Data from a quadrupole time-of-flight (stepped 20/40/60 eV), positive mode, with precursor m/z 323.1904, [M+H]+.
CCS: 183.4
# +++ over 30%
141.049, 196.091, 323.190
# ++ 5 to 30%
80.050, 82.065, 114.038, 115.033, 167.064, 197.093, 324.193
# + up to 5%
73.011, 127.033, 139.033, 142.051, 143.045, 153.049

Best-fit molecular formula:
C16H26N4OS
Give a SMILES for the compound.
C1(NC(=O)CN2CCN(c3nc(C)cs3)CC2)CCCCC1
